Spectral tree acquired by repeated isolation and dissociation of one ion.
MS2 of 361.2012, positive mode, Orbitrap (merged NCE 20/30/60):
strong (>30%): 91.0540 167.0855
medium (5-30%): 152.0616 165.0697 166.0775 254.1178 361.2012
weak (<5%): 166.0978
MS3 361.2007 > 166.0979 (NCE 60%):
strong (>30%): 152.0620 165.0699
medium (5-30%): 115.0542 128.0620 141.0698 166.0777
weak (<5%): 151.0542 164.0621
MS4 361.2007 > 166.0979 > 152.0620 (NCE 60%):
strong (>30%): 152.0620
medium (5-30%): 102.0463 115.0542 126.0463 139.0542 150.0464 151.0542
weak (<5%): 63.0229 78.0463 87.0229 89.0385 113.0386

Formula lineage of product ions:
C22H25N4O+ -(C14H13N)-> C8H12N3O+
Q: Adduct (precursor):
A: [M+H]+
Q: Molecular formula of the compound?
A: C22H24N4O
Q: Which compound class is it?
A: Benzenoids > Benzene and substituted derivatives > Diphenylmethanes
Q: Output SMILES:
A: O=C(NCCc1cnc[nH]1)C1CN(C(c2ccccc2)c2ccccc2)C1
